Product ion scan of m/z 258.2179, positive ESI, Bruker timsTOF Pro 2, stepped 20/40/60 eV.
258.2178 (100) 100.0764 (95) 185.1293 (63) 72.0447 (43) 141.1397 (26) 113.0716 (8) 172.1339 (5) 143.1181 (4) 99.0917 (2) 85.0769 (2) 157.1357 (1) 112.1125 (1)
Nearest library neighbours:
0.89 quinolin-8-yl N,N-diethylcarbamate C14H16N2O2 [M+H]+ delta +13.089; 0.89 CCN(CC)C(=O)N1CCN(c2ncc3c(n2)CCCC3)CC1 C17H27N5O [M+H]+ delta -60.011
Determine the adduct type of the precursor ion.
[M+H]+
Neutral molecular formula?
C13H27N3O2
Precursor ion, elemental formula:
C13H28N3O2+
Top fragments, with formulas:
185.1293 C9H17N2O2+, 100.0764 C5H10NO+, 72.0447 C3H6NO+
Neutral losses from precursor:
C4H11N (diethylamine) to 185.1293
Give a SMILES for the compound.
C1CN(C(CC)CO)CCN1C(=O)N(CC)CC
